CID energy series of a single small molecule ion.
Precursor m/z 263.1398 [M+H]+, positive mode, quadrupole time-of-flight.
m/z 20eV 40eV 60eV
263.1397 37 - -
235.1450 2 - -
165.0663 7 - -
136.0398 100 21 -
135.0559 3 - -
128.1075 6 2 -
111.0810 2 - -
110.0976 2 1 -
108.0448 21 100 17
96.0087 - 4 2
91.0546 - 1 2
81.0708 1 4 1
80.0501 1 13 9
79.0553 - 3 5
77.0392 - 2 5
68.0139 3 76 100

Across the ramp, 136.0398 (C7H6NO2+) is the base peak at the low end and 68.0139 (C3H2NO+) at the high end.
Fragments: 136.0398 C7H6NO2+, 108.0448 C6H6NO+, 80.0501 C5H6N+, 68.0139 C3H2NO+
Formula: C14H18N2O3
Smiles: O=C(c1conc1C1CC1)N1CC(C2CCOC2)C1
